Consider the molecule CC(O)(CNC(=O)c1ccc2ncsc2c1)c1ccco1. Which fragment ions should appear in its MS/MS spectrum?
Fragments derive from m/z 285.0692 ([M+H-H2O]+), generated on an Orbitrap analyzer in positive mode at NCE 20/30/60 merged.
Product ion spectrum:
mass/charge,rel_int,label
162.0007,100.0,C8H4NOS+
134.0058,14.1,C7H4NS+
162.0123,14.1,
285.0692,11.9,C15H13N2O2S+
152.0163,6.7,
